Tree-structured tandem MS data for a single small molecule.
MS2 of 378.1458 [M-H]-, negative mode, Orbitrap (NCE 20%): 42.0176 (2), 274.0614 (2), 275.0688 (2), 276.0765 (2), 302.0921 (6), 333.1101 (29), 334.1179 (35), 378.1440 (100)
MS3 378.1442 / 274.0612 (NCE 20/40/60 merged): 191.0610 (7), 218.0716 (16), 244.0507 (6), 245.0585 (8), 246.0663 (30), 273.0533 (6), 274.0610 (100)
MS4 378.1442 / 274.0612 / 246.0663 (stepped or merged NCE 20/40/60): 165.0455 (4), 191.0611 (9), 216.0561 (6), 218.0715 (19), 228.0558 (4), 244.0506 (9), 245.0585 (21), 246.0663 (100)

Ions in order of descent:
C21H20N3O4-, minus C5H12O2 gives C16H8N3O2-, minus CO gives C15H8N3O-
What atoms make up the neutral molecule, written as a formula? C21H21N3O4. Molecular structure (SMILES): C#Cc1cccc(Nc2ncnc3cc(OCCOC)c(OCCO)cc23)c1.
